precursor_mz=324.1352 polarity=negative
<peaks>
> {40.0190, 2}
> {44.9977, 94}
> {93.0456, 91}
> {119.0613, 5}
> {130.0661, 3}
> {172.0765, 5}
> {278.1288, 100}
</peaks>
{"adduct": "[M+HCOO]-", "formula": "C17H17N3O", "fragments": "278.1288 C17H16N3O-; 172.0765 C11H10NO-; 119.0613 C7H7N2-; 93.0456 C5H5N2-", "smiles": "Cn1cc(C(=O)C2CCc3nc[nH]c3C2)c2ccccc21", "name": "Ramosetron", "instrument": "Orbitrap ID-X, MSn scans merged into one pseudo-MS2", "collision_energy": "NCE 15/20/40/60 merged"}
